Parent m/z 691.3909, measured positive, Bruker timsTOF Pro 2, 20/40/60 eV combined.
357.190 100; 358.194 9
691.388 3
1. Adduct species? [2M+Na]+
2. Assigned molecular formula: C17H26N4O3
3. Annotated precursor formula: C34H52N8NaO6+
